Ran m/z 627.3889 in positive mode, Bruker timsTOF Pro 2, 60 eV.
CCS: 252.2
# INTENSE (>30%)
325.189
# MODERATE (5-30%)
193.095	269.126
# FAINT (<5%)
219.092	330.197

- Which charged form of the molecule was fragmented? [2M+Na]+
- MolecularFormula: C18H26N2O2
- 2D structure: CNC(=O)CCCCC(=O)N1CC(C)(C)C1c1ccccc1
- Identify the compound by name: 6-(3,3-dimethyl-2-phenylazetidin-1-yl)-N-methyl-6-oxohexanamide
